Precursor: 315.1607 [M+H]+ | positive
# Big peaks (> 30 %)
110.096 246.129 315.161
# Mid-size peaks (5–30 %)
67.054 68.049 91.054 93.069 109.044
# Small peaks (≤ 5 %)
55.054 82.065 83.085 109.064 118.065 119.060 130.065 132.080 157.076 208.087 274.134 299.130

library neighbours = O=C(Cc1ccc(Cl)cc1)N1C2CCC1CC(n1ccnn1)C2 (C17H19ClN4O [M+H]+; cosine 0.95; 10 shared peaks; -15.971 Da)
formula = C17H19FN4O
smiles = O=C(Cc1ccc(F)cc1)N1C2CCC1CC(n1cncn1)C2
instrument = Orbitrap ID-X
collision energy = stepped or merged NCE 20/30/60
